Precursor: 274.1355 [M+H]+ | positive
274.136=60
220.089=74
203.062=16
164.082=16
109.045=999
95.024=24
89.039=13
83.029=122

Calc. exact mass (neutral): 273.1277
Formulas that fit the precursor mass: C15H16FN3O (+1.8 ppm), C10H22F2NO3P (-8.5 ppm), C11H22ClF2NO2 (-9.1 ppm); 16 CHNOPSFCl formulas within 10 ppm
Deduce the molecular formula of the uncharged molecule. C15H16FN3O
Annotated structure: O=C(c1cc[nH]n1)N(Cc1ccccc1F)C1CCC1
Instrument: Bruker timsTOF Pro 2
Which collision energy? 20/40/60 eV combined
Collision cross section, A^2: 164.2
